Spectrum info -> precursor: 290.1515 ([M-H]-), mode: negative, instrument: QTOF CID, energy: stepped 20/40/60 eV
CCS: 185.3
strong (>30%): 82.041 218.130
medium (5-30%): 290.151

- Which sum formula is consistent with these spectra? C15H21N3O3
- Rings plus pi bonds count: 7
- Anyone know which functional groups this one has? carboxylic acid; amide; pyrazole
- Best-matching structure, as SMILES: N(C(=O)C1CC2CC2CC1C)c1ccn(CCC(=O)O)n1
- So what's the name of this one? 3-(3-{4-methylbicyclo[4.1.0]heptane-3-amido}-1H-pyrazol-1-yl)propanoic acid
